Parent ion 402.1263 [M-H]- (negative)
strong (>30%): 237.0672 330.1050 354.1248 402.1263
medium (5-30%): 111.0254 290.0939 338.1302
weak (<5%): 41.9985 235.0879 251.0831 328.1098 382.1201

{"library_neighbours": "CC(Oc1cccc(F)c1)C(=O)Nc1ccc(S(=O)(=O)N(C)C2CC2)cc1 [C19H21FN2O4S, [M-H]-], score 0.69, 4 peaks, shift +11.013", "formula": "C23H18FN3O3", "precursor_ion": "C23H17FN3O3-", "diagnostic_ions": "41.9985 = cyanate", "smiles": "CC(Oc1ccccc1F)C(=O)Nc1ccc(-c2nc(-c3ccccc3)no2)cc1", "instrument": "Orbitrap ID-X", "collision_energy": "NCE 20%"}
